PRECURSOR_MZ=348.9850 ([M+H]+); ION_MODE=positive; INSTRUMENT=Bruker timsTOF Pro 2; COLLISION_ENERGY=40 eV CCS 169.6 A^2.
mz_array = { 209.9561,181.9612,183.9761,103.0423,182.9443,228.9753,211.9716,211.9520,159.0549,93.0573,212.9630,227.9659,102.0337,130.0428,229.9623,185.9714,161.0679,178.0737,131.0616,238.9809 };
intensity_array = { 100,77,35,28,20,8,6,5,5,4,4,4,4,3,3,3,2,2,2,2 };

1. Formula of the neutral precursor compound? C11H13BrN2O4S
2. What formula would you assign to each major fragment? 227.9659 C8H7BrNO2+, 211.9716 C8H7BrNO+, 209.9561 C8H5BrNO+, 183.9761 C7H7BrN+, 182.9443 C7H4BrO+, 181.9612 C7H5BrN+, 103.0423 C7H5N+, 102.0337 C7H4N+
3. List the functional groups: carboxylic acid; aniline nitrogen; sulfonamide; benzene ring; aryl bromide
4. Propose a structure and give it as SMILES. Cc1c(Br)cc(NS(=O)(=O)N2CCC2)cc1C(=O)O
